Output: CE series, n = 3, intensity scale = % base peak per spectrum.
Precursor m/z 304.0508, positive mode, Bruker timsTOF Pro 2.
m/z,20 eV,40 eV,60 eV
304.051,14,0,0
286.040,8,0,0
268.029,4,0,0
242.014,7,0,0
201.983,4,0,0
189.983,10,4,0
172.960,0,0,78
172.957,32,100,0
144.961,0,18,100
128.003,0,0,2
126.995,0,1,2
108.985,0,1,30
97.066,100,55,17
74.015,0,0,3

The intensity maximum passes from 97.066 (C6H9O+) at low energy to 144.961 (C6H3Cl2+) at high energy.
So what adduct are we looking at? [M+H]+
Product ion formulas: 172.957 C7H3Cl2O+; 144.961 C6H3Cl2+; 108.985 C6H2Cl+; 97.066 C6H9O+
Composition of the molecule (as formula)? C13H15Cl2NO3
Assigned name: 2,5-dichloro-N-[(3-hydroxy-2-methyloxolan-3-yl)methyl]benzamide
Putative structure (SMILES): CC1OCCC1(O)CNC(=O)c1cc(Cl)ccc1Cl
